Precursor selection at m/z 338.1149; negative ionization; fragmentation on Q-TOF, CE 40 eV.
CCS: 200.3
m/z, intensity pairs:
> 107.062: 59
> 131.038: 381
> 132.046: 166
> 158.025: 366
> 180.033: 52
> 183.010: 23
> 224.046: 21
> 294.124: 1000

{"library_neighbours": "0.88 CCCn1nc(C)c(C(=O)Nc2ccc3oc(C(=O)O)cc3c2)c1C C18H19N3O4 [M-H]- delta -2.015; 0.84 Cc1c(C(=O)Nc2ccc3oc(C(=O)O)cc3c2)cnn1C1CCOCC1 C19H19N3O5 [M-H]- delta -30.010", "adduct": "[M-H]-", "formula": "C18H17N3O4", "fragments": "294.124 C17H16N3O2-, 158.025 C9H4NO2-, 132.046 C8H6NO-, 131.038 C8H5NO-, 107.062 C6H7N2-", "smiles": "CCn1cc(C(=O)Nc2ccc3oc(C(=O)O)cc3c2)c(C2CC2)n1"}
